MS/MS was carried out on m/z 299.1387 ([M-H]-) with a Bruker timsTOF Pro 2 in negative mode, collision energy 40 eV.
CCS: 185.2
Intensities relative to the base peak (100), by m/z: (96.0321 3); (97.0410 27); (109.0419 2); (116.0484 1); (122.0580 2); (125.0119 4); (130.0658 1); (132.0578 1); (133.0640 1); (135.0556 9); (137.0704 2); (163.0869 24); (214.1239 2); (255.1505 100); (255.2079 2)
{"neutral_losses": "CO2 (carbon dioxide) to 255.1505", "formula": "C17H20N2O3", "groups": "carboxylic acid; tertiary amine; benzene ring; piperidine", "smiles": "Cc1ccc(C2CCCCN2Cc2nc(C(=O)O)co2)cc1"}
